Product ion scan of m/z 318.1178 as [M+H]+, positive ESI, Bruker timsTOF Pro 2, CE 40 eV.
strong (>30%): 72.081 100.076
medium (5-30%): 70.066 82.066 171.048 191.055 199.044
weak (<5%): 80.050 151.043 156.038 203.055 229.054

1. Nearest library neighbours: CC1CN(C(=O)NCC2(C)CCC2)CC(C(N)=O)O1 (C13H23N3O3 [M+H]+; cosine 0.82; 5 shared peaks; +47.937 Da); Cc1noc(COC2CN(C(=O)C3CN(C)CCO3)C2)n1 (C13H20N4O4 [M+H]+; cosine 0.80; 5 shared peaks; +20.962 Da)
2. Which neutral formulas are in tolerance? C13H18F2N3O2P (+0.2 ppm), C12H14F3N5O2 (+1.8 ppm), C9H15F4N5O3 (-1.8 ppm), C9H21ClFN5O2S (+5.3 ppm), C11H24FNO4S2 (-8.1 ppm); 46 CHNOPSFCl formulas within 10 ppm
3. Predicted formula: C12H14F3N5O2
4. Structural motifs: secondary amine; morpholine; pyrazole; trifluoromethyl
5. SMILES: CC1CNCC(c2nc(-c3cn(C)nc3C(F)(F)F)no2)O1
6. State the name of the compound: (2R,6R)-2-methyl-6-{3-[1-methyl-3-(trifluoromethyl)-1H-pyrazol-4-yl]-1,2,4-oxadiazol-5-yl}morpholine
